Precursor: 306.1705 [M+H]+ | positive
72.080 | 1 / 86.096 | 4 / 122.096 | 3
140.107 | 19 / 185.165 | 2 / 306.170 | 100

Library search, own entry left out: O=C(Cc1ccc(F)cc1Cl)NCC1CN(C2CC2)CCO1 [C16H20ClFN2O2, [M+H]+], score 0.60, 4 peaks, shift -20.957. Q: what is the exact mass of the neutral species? 305.1627. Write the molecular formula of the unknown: C17H23NO4. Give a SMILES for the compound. CN1C2CC(OC(=O)C(CO)c3ccccc3)CC1C(O)C2. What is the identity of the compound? anisodamine. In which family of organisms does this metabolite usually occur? Solanaceae. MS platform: Orbitrap ID-X. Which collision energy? NCE 20.
